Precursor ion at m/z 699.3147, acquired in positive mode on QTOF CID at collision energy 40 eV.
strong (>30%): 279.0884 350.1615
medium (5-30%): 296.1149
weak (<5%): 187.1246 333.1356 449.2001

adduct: [2M+H]+
neutral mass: 349.1539
formula: C19H19N5O2
smiles: Cc1ccc(C(=O)NCC2CC2)cc1NC(=O)c1cn2cccnc2n1
name: N-{5-[(cyclopropylmethyl)carbamoyl]-2-methylphenyl}imidazo[1,2-a]pyrimidine-2-carboxamide
